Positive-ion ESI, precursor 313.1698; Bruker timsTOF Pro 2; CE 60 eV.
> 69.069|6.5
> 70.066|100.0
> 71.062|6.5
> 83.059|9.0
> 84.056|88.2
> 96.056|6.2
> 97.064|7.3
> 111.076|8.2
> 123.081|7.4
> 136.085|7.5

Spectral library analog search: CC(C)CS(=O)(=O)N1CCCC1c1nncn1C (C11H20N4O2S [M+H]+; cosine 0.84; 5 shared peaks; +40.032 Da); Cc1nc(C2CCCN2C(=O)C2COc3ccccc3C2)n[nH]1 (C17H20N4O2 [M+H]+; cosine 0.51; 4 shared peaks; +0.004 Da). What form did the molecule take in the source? [M+H]+. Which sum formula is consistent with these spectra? C14H24N4O2S. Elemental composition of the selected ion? C14H25N4O2S+. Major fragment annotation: 96.056 C4H6N3+, 84.056 C3H6N3+, 70.066 C4H8N+, 69.069 C5H9+. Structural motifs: sulfonamide; pyrrolidine. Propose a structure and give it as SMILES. Cn1cnnc1C1CCCN1S(=O)(=O)CCC1CCCC1. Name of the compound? 3-[1-(2-cyclopentylethanesulfonyl)pyrrolidin-2-yl]-4-methyl-4H-1,2,4-triazole.
